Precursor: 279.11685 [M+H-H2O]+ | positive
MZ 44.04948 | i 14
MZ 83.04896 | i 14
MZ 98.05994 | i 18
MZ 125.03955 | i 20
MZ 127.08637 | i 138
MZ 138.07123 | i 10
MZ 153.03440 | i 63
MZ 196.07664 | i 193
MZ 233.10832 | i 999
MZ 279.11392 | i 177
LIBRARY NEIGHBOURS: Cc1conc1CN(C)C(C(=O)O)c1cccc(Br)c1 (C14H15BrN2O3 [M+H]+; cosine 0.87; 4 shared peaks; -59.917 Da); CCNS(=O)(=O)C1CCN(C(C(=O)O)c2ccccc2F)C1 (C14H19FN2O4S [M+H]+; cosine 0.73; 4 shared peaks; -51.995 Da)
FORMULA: C14H20N2O3S
INSTRUMENT: Orbitrap ID-X
COLLISION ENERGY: NCE 20
